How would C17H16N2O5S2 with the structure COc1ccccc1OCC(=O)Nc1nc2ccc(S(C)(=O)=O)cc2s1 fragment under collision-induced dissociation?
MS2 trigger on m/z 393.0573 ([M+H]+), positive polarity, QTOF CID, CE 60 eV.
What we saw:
254.9903 2
241.0111 15
229.0108 7
214.0002 2 C8H8NO2S2+
212.9798 3 C7H5N2O2S2+
176.0047 5
165.0129 8
162.0258 100 C8H6N2S+
161.0177 4 C8H5N2S+
150.0259 25 C7H6N2S+
149.0179 9 C7H5N2S+
137.0606 3 C8H9O2+
135.0147 12 C7H5NS+
122.0375 87 C7H6O2+
121.0297 40 C7H5O2+
109.0659 4 C7H9O+
108.0037 3
79.0555 2 C6H7+
77.0398 10 C6H5+
Ion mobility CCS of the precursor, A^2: 192.7
